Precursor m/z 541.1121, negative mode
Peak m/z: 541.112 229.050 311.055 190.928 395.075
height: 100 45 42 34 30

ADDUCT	[M-H]-
CANDIDATE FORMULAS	C19H15F5N10O4 (-0.8 ppm), C23H23Cl2F3N6O2 (-3.3 ppm), C30H22O10 (-3.5 ppm), C15H25ClF5N8O2PS (+4.8 ppm); 353 CHNOPSFCl formulas within 5 ppm
FORMULA	C30H22O10
FRAGMENTS	395.075 C21H15O8-, 311.055 C17H11O6-, 229.050 C13H9O4-
CLASS	Biflavonoids and polyflavonoids
SMILES	O=C1CC(c2ccc(O)cc2)Oc2cc(O)c(-c3c(O)cc(O)c4c3OC(c3ccc(O)cc3)CC4=O)c(O)c21
NAME	Rhusflavone
MAIN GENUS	Toxicodendron
INSTRUMENT	Orbitrap ID-X
COLLISION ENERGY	NCE 20
